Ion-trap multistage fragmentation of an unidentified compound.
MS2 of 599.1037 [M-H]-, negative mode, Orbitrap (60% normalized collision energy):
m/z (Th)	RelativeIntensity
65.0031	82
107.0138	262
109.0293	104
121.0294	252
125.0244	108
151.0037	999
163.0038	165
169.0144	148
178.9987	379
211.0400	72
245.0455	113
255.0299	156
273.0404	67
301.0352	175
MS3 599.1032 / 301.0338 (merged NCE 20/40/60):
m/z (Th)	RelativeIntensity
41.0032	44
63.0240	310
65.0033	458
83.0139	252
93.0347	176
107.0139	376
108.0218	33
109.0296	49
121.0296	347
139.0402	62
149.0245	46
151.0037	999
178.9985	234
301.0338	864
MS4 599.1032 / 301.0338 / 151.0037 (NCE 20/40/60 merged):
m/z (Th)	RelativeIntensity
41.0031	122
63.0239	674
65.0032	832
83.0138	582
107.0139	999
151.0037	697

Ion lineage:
C28H23O15-, minus C13H14O8 gives C15H9O7-, minus C8H6O3 gives C7H3O4-
Formula: C28H24O15
Class: Flavonoid glycosides
Smiles: CC1OC(Oc2c(-c3ccc(O)c(O)c3)oc3cc(O)cc(O)c3c2=O)C(OC(=O)c2cc(O)c(O)c(O)c2)C(O)C1O
Name: 2''-O-Galloylquercitrin
